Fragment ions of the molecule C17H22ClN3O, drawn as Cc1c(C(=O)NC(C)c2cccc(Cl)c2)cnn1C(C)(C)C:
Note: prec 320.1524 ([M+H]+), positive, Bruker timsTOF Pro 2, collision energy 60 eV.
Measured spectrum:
strong (>30%): 77.0385 [C6H5+] 103.0544 [C8H7+] 109.0399 [C5H5N2O+]
medium (5-30%): 83.0603 [C4H7N2+] 102.0461 [C8H6+] 139.0313 [C8H8Cl+]
weak (<5%): 82.0286
CCS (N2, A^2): 182.1
